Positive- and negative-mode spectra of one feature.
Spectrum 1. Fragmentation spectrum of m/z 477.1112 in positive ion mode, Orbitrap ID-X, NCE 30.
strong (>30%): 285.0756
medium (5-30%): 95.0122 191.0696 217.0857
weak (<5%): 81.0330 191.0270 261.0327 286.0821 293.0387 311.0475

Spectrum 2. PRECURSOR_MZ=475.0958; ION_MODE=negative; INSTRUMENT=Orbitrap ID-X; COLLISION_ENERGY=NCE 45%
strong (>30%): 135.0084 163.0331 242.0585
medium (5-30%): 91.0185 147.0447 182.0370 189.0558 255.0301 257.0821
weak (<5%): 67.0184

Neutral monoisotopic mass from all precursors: 476.1039 from 477.1112 as [M+H]+, 476.1031 from 475.0958 as [M-H]-.
- Anyone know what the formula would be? C25H20N2O6S
- Base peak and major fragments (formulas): from the [M-H]- precursor, 257.0821 C15H13O4-; 242.0585 C14H10O4-; 163.0331 C8H7N2S-; 135.0084 C7H3O3-; 91.0185 C6H3O-
- Can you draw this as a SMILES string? COc1ccc(OC)c(C2C(C(=O)c3ccco3)=C(O)C(=O)N2c2nc3ccc(C)cc3s2)c1
